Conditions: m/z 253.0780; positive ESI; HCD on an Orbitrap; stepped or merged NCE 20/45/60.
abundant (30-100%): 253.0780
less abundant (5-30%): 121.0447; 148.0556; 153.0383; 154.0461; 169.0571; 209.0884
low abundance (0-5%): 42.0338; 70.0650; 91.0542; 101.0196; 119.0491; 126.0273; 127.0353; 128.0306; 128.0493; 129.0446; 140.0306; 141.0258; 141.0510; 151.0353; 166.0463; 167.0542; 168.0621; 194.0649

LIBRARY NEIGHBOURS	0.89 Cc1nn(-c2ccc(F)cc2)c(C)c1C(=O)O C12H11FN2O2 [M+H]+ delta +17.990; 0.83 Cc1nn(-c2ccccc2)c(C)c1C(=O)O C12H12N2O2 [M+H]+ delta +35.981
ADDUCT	[M+H]+
FORMULA	C12H10F2N2O2
FRAGMENTS	209.0884 C11H11F2N2+
SMILES	Cc1nn(-c2ccc(F)cc2F)c(C)c1C(=O)O
